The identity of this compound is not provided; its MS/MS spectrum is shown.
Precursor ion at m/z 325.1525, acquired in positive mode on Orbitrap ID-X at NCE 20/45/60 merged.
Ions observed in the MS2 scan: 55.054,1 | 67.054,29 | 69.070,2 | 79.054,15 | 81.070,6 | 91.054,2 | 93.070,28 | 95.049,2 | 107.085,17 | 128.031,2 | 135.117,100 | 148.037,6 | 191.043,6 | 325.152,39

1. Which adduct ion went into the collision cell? [M+H]+
2. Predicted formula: C17H19F3N2O
3. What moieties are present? urea; benzene ring; aryl fluoride
4. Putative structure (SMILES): C12CC3CC(C1)CC(NC(=O)Nc1ccc(F)c(F)c1F)(C3)C2
